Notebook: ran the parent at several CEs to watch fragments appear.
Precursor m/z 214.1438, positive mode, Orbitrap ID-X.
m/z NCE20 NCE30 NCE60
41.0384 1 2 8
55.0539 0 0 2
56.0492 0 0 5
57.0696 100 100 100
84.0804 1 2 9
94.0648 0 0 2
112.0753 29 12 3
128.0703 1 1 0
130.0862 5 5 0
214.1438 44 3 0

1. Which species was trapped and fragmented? [M+H]+
2. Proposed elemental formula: C11H19NO3
3. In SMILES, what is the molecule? CC(C)(C)C(=O)N1CCC(C(=O)O)CC1
4. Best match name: 1-(2,2-dimethylpropanoyl)piperidine-4-carboxylic acid
